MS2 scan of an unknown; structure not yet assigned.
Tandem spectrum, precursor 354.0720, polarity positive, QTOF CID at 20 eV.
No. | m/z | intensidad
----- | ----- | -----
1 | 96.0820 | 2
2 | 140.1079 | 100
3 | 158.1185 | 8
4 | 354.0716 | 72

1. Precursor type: [M+H]+
2. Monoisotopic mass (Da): 353.0627
3. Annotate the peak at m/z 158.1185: C8H16NO2+
4. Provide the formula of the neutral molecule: C16H20BrNO3
5. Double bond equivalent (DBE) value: 7
6. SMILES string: O=C(O)CCC1CCCN(C(=O)Cc2ccc(Br)cc2)C1
